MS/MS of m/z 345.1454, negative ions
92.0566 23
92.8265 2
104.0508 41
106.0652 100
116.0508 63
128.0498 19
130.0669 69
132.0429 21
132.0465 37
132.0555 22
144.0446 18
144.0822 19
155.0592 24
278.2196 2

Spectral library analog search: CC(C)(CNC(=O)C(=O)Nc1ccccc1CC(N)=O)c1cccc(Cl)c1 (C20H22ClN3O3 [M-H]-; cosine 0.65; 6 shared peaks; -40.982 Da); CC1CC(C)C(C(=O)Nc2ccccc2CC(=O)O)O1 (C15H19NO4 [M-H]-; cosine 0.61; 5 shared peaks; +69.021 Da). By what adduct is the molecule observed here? [M-H]-. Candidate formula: C18H22N2O5. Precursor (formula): C18H21N2O5-. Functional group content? carboxylic acid, amide, lactam, methoxy, benzene ring. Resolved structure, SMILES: COCCC1(C(=O)NC2CCc3cc(C(=O)O)ccc3NC2=O)CC1. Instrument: Bruker timsTOF Pro 2. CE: 60 eV. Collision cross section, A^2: 189.7.
